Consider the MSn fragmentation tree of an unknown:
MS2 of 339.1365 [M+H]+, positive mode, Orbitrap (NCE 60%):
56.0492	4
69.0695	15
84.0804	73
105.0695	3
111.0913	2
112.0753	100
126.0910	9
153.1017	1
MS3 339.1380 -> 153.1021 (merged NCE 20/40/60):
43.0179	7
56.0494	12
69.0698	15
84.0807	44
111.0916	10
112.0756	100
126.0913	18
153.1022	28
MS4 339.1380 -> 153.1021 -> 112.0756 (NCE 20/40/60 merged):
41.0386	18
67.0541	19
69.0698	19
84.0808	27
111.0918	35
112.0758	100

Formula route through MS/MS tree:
C16H23N2O4S+ -(C8H10O3S)-> C8H13N2O+ -(C2H3N)-> C6H10NO+
Write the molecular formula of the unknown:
C16H22N2O4S
Translate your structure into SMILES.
CC(=O)N1CCCC(C(=O)NS(=O)(=O)c2ccc(C)c(C)c2)C1
